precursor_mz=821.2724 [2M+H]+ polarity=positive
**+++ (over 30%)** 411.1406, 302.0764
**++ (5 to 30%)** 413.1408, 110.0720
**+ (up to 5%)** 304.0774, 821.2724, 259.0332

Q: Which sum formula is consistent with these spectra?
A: C20H19FN6OS
Q: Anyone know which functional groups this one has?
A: tertiary amine; benzene ring; thiophene; pyrimidine; aryl fluoride
Q: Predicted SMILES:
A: CN(Cc1nc2cc(-c3ccc(F)cc3)sc2c(=O)[nH]1)Cc1nnc2n1CCC2
Q: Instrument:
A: Bruker timsTOF Pro 2
Q: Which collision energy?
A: stepped 20/40/60 eV
Q: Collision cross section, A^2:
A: 272.9
